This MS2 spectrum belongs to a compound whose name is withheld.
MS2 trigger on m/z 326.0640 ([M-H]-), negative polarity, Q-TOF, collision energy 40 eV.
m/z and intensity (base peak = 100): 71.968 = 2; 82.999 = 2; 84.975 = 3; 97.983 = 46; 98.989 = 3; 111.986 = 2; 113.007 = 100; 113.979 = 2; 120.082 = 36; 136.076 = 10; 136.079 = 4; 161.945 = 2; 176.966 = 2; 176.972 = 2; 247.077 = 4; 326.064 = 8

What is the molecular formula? C13H17N3O3S2. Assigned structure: COc1ccsc1S(=O)(=O)Nc1cc(C2CCCC2)[nH]n1.
